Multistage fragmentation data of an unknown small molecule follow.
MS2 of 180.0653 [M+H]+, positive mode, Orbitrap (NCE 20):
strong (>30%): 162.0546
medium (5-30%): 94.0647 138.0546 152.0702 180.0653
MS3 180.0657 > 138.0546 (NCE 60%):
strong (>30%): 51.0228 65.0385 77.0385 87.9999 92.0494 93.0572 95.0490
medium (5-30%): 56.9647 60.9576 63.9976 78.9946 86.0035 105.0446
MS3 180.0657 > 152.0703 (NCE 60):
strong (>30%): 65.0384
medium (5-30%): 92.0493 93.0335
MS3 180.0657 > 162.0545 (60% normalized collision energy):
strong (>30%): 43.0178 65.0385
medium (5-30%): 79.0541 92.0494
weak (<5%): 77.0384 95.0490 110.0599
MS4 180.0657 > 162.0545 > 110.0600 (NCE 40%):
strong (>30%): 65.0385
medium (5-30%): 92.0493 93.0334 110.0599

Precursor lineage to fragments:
C9H10NO3+ -(C2H2O)-> C7H8NO2+
C9H10NO3+ -(CO)-> C8H10NO2+
C9H10NO3+ -(H2O)-> C9H8NO2+ -(C3O)-> C6H8NO+
FORMULA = C9H9NO3
SMILES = CC(=O)Nc1cccc(C(=O)O)c1
NAME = 3-Acetamidobenzoic acid
